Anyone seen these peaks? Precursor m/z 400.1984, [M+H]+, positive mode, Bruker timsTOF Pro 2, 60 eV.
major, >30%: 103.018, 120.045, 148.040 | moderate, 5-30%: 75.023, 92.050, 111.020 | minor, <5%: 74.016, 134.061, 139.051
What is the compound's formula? C20H25N5O4. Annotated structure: CCOc1cc(C(=O)NC2CCN(C(=O)c3ccc(C(N)=O)cc3)CC2C)n[nH]1.
